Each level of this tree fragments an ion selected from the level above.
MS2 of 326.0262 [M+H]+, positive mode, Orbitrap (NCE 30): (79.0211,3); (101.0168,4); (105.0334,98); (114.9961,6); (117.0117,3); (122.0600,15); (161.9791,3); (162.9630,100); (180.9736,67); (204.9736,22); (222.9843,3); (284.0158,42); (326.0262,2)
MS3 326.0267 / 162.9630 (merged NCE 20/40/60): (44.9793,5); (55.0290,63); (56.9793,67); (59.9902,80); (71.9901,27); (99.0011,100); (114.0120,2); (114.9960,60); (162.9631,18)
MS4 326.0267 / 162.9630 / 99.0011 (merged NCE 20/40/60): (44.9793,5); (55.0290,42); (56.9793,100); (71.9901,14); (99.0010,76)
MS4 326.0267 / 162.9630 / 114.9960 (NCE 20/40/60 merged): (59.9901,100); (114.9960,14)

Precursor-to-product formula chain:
C12H12N3O4S2+, minus C9H9NO2 gives C3H3N2O2S2+, minus O2S gives C3H3N2S+
C12H12N3O4S2+, minus C9H9NO2 gives C3H3N2O2S2+, minus OS gives C3H3N2OS+
Formula	C12H11N3O4S2
Smiles	CC(=O)Nc1ncc(S(=O)(=O)NC(=O)c2ccccc2)s1
